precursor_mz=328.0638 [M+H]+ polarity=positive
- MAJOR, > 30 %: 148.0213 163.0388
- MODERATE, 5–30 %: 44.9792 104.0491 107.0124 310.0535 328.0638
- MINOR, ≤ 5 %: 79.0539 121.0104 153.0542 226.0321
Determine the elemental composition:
C17H13NO4S
Q: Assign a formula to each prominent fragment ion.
310.0535 C17H12NO3S+, 163.0388 C9H7O3+, 153.0542 C8H9O3+, 148.0213 C8H6NS+, 107.0124 C6H3O2+
What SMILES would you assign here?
O=C(OCc1nc2ccccc2s1)c1ccc2c(c1)OCCO2
MS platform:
Orbitrap ID-X
Which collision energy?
stepped or merged NCE 15/20/60
